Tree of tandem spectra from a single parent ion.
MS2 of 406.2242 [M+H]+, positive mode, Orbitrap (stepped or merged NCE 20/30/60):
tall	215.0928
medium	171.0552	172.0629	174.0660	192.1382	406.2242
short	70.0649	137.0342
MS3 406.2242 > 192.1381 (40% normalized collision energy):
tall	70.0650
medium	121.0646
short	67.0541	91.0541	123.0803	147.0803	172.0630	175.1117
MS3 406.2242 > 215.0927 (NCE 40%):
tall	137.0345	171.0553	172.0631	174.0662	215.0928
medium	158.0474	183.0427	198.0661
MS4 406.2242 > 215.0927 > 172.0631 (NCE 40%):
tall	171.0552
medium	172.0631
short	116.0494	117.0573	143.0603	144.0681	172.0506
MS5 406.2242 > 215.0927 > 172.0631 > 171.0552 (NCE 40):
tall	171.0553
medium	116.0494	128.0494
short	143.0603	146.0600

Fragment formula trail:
C23H28N5O2+ -(C11H10N4O)-> C12H18NO+
C23H28N5O2+ -(C12H17NO)-> C11H11N4O+ -(CH3N2)-> C10H8N2O+ -(H)-> C10H7N2O+
Question: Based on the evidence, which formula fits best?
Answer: C23H27N5O2
Question: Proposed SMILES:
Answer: COc1cccc(CC2CCCN2C(=O)Nc2ccc(-n3nc(C)cc3C)nc2)c1
